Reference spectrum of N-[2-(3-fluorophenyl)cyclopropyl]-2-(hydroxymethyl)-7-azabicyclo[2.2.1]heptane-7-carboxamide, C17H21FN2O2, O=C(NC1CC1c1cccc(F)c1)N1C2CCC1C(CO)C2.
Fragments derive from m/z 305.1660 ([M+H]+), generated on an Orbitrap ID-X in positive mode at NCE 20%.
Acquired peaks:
dominant (>30%): 111.0802 128.1068 152.0868 154.0860 | intermediate (5-30%): 67.0541 82.0649 93.0697 305.1654 | minor (<5%): 110.0962 135.0603 136.0756
